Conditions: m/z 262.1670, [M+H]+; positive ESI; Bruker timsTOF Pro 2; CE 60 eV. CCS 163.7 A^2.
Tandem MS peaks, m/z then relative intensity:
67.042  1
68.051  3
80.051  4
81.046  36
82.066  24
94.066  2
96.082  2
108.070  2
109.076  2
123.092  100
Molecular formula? C13H19N5O
Structure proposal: Cc1nn(C)c(C)c1CC(=O)N(C)Cc1cc[nH]n1
